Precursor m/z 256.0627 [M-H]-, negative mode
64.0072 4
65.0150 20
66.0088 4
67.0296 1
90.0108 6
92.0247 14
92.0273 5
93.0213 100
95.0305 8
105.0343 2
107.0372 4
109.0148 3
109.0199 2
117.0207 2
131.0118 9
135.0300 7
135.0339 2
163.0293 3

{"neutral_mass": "257.0713", "formula": "C12H8FN5O", "smiles": "c1cc(NC(=O)c2ccc(F)cc2)n2ncnc2n1", "instrument": "Bruker timsTOF Pro 2", "collision_energy": "60 eV", "ccs": "152.8"}
